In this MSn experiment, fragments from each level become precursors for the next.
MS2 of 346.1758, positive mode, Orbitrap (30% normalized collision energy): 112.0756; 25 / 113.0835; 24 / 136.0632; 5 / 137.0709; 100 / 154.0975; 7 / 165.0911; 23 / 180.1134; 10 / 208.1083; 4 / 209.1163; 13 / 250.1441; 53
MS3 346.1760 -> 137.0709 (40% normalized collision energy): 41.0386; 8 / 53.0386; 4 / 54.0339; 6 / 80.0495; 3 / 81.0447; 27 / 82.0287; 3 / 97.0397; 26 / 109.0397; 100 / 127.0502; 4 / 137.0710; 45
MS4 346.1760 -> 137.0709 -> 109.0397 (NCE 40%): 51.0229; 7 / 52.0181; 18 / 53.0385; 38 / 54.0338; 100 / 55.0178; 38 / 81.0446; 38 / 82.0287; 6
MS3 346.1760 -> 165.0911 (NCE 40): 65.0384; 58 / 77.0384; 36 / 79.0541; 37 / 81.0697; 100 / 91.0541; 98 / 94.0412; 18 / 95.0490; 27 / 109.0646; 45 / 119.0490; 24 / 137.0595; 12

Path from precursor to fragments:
C18H24N3O4+ -(C11H15NO3)-> C7H9N2O+ -(C2H4)-> C5H5N2O+
C18H24N3O4+ -(C8H11N3O2)-> C10H13O2+
How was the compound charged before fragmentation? [M+H]+
Elemental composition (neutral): C18H23N3O4
Identify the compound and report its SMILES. CCOc1ccc(OC(C)C(=O)NCCCn2ncccc2=O)cc1
